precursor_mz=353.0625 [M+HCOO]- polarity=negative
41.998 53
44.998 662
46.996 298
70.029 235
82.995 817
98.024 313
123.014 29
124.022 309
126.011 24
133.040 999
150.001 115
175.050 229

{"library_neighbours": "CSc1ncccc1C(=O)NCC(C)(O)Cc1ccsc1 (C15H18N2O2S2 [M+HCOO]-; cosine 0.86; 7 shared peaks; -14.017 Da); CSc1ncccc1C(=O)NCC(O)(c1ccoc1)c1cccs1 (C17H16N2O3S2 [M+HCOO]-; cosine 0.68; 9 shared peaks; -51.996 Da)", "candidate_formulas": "C11H12ClF3N4O (-2.8 ppm), C14H16N2O2S2 (-3.3 ppm), C14H13FN2O3S (+3.9 ppm); 36 CHNOPSFCl formulas within 5 ppm", "formula": "C14H16N2O2S2", "fragments": "133.040 C7H5N2O-; 98.024 C4H4NO2-; 82.995 C4H3S-", "smiles": "CSc1ncccc1C(=O)NCC(C)(O)c1cccs1", "instrument": "Orbitrap ID-X", "collision_energy": "NCE 60"}
